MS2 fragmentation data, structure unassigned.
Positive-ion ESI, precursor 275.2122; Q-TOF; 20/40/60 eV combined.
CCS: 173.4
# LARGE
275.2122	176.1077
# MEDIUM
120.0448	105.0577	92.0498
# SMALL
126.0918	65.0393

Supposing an [M+H]+ ion, M works out to 275.2122 - 1.0073 = 274.2049 Da.
5 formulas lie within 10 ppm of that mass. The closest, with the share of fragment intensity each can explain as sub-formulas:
C17H26N2O +1.5 ppm, 99%
C14H27FN2O2 -2.7 ppm, 2%
C10H23FN8 +7.1 ppm, 7%
Most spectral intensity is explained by C17H26N2O; it sits at +1.5 ppm with RDBE 6.
Breaking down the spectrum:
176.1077 C11H14NO+, loss of C6H13N
126.0918 C7H12NO+, loss of C10H15N
120.0448 C7H6NO+, loss of C10H21N
105.0577 C7H7N+, loss of C10H20NO
92.0498 C6H6N+, loss of C11H21NO
Substructure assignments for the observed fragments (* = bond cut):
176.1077 *C(=O)c1ccc(NCC(C)C)cc1
126.0918 *C(=O)N1CCCCC1C
120.0448 *Nc1ccc(C(*)=O)cc1
105.0577 *CNc1ccc(*)cc1
This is 4-(2-methylpiperidine-1-carbonyl)-N-(2-methylpropyl)aniline (C17H26N2O): CC(C)CNc1ccc(C(=O)N2CCCCC2C)cc1
